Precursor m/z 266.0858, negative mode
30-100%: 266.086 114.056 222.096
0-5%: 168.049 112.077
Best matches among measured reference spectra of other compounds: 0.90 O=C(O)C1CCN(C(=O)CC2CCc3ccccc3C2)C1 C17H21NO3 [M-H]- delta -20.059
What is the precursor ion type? [M-H]-
Possible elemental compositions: C13H17NO3S (+0.6 ppm), C8H18ClN5OS (+3.8 ppm), C9H16F2N3O2P (-6.5 ppm), C5H13F4N5O3 (-8.9 ppm); 19 CHNOPSFCl formulas within 10 ppm
Give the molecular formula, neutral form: C13H17NO3S
Formula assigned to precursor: C13H16NO3S-
What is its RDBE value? 6
Record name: 1-[4-(thiophen-2-yl)butanoyl]pyrrolidine-3-carboxylic acid
Suggested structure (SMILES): O=C(O)C1CCN(C(=O)CCCc2cccs2)C1
Instrument: Bruker timsTOF Pro 2
Which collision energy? stepped 20/40/60 eV
Collision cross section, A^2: 176.8
